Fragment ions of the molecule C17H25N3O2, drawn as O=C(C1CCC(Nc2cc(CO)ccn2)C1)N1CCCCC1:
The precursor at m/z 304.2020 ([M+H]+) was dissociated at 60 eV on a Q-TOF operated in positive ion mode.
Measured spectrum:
Abundant (over 30%) | 108.045 [C6H6NO+] / 125.071 [C6H9N2O+] / 151.051
Less abundant (5 to 30%) | 67.054 [C5H7+] / 69.070 [C5H9+] / 80.050 [C5H6N+] / 86.097 [C5H12N+] / 90.034 [C6H4N+] / 95.061 [C5H7N2+] / 107.061 [C6H7N2+] / 112.076 [C6H10NO+] / 149.072 [C8H9N2O+] / 163.086 [C9H11N2O+] / 191.119 [C11H15N2O+]
Low abundance (up to 5%) | 145.077 [C9H9N2+] / 219.113 [C12H15N2O2+]
CCS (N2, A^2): 175.4
